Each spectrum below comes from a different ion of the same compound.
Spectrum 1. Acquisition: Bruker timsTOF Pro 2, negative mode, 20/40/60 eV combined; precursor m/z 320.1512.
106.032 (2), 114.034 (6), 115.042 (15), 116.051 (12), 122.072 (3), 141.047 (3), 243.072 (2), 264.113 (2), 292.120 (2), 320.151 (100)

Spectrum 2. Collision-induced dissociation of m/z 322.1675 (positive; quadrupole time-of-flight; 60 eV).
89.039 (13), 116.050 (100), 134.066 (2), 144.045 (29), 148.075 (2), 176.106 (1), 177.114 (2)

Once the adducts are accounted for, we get 321.1585 from 320.1512 as [M-H]-, 321.1602 from 322.1675 as [M+H]+.
{"formula": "C18H19N5O", "fragments": "from the [M-H]- precursor, 122.072 C6H8N3-; 116.051 C8H6N-; 115.042 C8H5N-; 114.034 C8H4N-", "smiles": "CCNc1cc2c(nn1)CCN(C(=O)c1ccc3cc[nH]c3c1)C2"}
